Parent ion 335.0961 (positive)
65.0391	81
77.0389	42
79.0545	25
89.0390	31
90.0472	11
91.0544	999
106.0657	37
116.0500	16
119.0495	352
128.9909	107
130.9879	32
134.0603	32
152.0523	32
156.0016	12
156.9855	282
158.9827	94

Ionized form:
[M+H]+
So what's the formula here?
C17H16ClFN2O2
Which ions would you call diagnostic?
91.0544 = benzyl/tropylium; 77.0389 = phenyl
Which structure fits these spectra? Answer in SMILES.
CCNC(=O)c1cccc(CNC(=O)c2cc(Cl)ccc2F)c1
Instrument:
Bruker timsTOF Pro 2
CE:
60 eV
Collision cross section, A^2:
180.5
